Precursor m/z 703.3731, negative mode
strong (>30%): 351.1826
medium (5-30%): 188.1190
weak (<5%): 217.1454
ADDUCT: [2M-H]-
NEUTRAL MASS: 352.1899
FORMULA: C20H24N4O2
FRAGMENTS: 351.1826 C20H23N4O2-, 188.1190 C11H14N3-
SMILES: O=C(c1ccc(CO)cc1)N1CC(c2nc(C3CC3)n[nH]2)C(C2CC2)C1
INSTRUMENT: Bruker timsTOF Pro 2
COLLISION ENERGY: 60 eV
CCS: 256.0
